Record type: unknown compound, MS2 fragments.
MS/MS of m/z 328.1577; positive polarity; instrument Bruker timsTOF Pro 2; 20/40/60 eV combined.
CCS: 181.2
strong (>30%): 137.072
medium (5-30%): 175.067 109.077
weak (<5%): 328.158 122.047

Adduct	[M+H]+
Formula	C17H18FN5O
Groups	amide; benzene ring; pyrazole; aryl fluoride
Smiles	n1(-c2ccc(F)cc2)ccc(CNC(=O)c2cn(C)nc2CC)n1
